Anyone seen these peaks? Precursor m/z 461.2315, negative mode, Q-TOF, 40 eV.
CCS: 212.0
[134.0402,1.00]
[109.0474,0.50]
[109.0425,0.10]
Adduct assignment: [M+HCOO]-. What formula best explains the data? C21H29FN6O2. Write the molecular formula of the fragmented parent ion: C22H30FN6O4-. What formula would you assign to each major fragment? 134.0402 C8H5FN-, 109.0474 C7H6F-. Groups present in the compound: amide; tertiary amine; benzene ring; piperidine; morpholine; aryl fluoride. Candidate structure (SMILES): Cc1nnnn1C(Cc1ccc(F)cc1)C(=O)N1CCC(CN2CCOCC2)CC1.
